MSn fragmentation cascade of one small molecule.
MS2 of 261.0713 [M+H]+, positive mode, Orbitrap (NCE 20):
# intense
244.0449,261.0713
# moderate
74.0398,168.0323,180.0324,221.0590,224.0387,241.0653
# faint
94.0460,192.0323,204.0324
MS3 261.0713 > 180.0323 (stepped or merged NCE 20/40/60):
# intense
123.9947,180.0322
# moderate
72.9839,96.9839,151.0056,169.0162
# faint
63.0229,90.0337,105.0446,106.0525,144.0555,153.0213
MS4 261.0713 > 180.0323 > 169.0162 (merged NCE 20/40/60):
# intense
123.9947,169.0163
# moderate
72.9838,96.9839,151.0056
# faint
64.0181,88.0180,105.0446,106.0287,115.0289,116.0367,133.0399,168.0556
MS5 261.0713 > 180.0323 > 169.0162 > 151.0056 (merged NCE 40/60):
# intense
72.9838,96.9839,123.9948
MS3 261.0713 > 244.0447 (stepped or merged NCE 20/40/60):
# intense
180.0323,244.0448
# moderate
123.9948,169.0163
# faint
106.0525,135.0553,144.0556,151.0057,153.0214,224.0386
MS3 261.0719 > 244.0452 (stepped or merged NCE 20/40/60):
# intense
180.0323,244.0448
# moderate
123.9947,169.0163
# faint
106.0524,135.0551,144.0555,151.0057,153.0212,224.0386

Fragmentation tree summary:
C10H12ClF2N4+ -(C2H5F2N)-> C8H7ClN3+
C10H12ClF2N4+ -(H3N)-> C10H9ClF2N3+
C10H12ClF2N4+ -(H3N)-> C10H9ClF2N3+
Formula	C10H11ClF2N4
Smiles	Cc1nc(NCC(F)(F)CN)c(Cl)cc1C#N
